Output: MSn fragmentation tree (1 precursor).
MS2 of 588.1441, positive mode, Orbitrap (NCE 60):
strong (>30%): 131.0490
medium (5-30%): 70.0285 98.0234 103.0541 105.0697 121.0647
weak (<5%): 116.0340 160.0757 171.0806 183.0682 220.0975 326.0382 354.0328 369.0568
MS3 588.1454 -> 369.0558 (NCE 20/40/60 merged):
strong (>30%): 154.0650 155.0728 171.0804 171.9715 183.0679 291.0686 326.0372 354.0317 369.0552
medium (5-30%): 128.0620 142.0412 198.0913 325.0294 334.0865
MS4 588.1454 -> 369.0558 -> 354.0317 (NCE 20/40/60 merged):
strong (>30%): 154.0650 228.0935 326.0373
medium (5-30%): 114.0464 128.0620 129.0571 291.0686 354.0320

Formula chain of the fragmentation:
C32H28Cl2N3O4+ -(C12H13NO3)-> C20H15Cl2N2O+ -(CH3)-> C19H12Cl2N2O+
1. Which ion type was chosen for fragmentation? [M+H]+
2. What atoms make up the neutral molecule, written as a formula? C32H27Cl2N3O4
3. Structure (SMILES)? COc1ccc2cc(-c3cc(-c4cc(Cl)cc(Cl)c4)nn3C(C)c3ccc(C(=O)NCCC(=O)O)cc3)ccc2c1
